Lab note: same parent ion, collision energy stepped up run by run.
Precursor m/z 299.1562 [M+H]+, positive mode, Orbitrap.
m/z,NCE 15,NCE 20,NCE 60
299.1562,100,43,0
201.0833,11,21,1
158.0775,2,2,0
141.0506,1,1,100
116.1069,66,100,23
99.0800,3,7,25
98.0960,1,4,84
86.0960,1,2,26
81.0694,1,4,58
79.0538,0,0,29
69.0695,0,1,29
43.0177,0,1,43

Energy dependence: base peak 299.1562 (C15H21F2N2O2+) at low CE -> 141.0506 (C8H7F2+) at high CE.
1. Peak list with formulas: 201.0833 C9H11F2N2O+; 141.0506 C8H7F2+; 116.1069 C6H14NO+; 99.0800 C6H11O+; 98.0960 C6H12N+; 86.0960 C5H12N+; 81.0694 C6H9+; 79.0538 C6H7+
2. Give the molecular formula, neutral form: C15H20F2N2O2
3. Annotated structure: c1cc(CNC(=O)NC2CCOC2(C)C)ccc1C(F)F
